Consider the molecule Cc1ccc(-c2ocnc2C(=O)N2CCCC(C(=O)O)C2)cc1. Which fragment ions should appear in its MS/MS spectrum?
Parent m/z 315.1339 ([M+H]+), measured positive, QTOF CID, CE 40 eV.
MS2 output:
91.055 5 C7H7+
103.055 22
119.050 32
130.066 100 C9H8N+
131.049 3
158.061 100 C10H8NO+
176.071 5
186.056 86 C11H8NO2+
